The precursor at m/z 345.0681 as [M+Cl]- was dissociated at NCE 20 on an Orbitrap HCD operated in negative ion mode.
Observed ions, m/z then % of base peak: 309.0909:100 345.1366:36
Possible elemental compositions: C14H18N2O4S (-0.1 ppm), C12H20F2N2OS2 (+0.6 ppm), C13H20ClFO5 (+1.2 ppm); 27 CHNOPSFCl formulas within 5 ppm. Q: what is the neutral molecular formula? C14H18N2O4S. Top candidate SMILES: COCCNS(=O)(=O)c1ccc(-c2c(C)noc2C)cc1. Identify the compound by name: 4-(3,5-DIMETHYL-1,2-OXAZOL-4-YL)-N-(2-METHOXYETHYL)BENZENE-1-SULFONAMIDE.
